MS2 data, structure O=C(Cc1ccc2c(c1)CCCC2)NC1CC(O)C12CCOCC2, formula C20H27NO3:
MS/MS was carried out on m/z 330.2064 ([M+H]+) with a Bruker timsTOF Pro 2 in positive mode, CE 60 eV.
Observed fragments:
67.0543:7 = C5H7+ / 77.0386:15 = C6H5+ / 79.0542:13 = C6H7+ / 91.0546:26 = C7H7+ / 93.0697:6 = C7H9+ / 103.0547:5 = C8H7+ / 104.0622:4 = C8H8+ / 105.0703:32 = C8H9+ / 115.0545:13 = C9H7+ / 116.0614:7 = C9H8+ / 117.0704:50 = C9H9+ / 128.0626:6 = C10H8+ / 129.0702:10 = C10H9+ / 130.0780:29 = C10H10+ / 143.0864:8 = C11H11+ / 145.1018:100 = C11H13+
Collision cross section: 181.2
